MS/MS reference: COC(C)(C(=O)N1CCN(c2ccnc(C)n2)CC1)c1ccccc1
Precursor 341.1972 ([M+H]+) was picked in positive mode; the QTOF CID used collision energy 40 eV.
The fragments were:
110.0716 / 20 = C5H8N3+
123.0797 / 100 = C8H11O+
135.0805 / 45 = C9H11O+
136.0875 / 78 = C7H10N3+
137.0948 / 29 = C9H13O+
150.1034 / 36 = C8H12N3+
151.1108 / 40
177.1143 / 45 = C9H13N4+
178.1217 / 64 = C11H16NO+
179.1290 / 25 = C9H15N4+
200.1078 / 25 = C13H14NO+
341.1979 / 63 = C19H25N4O2+
Ion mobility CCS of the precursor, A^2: 183.9
